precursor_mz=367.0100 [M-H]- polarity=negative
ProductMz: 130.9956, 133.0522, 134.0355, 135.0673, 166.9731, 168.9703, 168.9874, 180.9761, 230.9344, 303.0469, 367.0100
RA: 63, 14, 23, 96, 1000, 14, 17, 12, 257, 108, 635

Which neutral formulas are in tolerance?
C20H11ClFO2P (+1.0 ppm), C14H13ClN4O2S2 (+1.2 ppm), C12H15ClFN2O4PS (+2.7 ppm); 188 CHNOPSFCl formulas within 10 ppm
Suggest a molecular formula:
C14H13ClN4O2S2
Key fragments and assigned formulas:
230.9344 C8H4ClO2S2-, 166.9731 C8H4ClS-, 135.0673 C6H7N4-
Output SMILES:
O=S(=O)(NC1CCCn2ncnc21)c1csc2ccc(Cl)cc12
Which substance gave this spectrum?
5-chloro-N-{5H,6H,7H,8H-[1,2,4]triazolo[1,5-a]pyridin-8-yl}-1-benzothiophene-3-sulfonamide
Instrument:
Bruker timsTOF Pro 2
CE:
stepped 20/40/60 eV
Collision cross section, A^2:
188.2
